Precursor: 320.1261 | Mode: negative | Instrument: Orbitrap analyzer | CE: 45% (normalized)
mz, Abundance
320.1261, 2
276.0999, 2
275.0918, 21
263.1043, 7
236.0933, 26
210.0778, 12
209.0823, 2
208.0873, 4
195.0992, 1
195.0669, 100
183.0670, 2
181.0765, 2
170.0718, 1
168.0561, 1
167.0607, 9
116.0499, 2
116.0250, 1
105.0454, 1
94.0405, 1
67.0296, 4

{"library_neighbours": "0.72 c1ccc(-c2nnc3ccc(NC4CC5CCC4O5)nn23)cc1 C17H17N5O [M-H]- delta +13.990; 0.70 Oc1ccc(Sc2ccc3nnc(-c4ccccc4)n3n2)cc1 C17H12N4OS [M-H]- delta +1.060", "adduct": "[M-H]-", "neutral_mass": "321.1338", "formula": "C16H15N7O", "groups": "alcohol, benzene ring, pyrazole", "smiles": "c1(Nc2ccc3nnc(-c4ccccc4)n3n2)cnn(CCO)c1"}
